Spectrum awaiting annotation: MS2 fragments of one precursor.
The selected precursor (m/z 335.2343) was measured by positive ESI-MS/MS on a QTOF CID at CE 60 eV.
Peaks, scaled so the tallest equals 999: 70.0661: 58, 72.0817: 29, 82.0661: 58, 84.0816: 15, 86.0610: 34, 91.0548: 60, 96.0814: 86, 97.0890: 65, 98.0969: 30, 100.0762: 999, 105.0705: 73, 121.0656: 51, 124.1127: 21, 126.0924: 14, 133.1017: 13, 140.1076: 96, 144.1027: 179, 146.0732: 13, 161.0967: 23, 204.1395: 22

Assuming [M+H]+, what neutral mass results? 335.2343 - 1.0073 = 334.2270 Da.
At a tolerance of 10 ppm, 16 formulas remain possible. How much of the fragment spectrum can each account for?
C16H31FN2O4 +0.7 ppm, 77%
C19H30N2O3 +4.1 ppm, 90%
C16H34N2O3S -6.0 ppm, 77%
C12H27FN8O2 +8.7 ppm, 79%
Top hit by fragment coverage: C19H30N2O3 [+4.1 ppm, RDBE 6]
Sub-formulas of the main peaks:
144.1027 C7H14NO2+, loss of C12H17NO
140.1076 C8H14NO+, loss of C11H17NO2
105.0705 C8H9+, loss of C11H22N2O3
100.0762 C5H10NO+, loss of C14H21NO2; methylene-morpholinium
97.0890 C6H11N+, loss of C13H20NO3
96.0814 C6H10N+, loss of C13H21NO3
91.0548 C7H7+, loss of C12H24N2O3
82.0661 C5H8N+, loss of C14H23NO3
70.0661 C4H8N+, loss of C15H23NO3
Annotated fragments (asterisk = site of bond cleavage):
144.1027 *CC(O)CN1CCOCC1
140.1076 *CC(O)CN1CCC(*)CC1
100.0762 *CN1CCOCC1
97.0890 *CN1CCC(*)CC1
The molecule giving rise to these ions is O(c1ccc(C)cc1)C1CCN(CC(O)CN2CCOCC2)CC1 (C19H30N2O3).
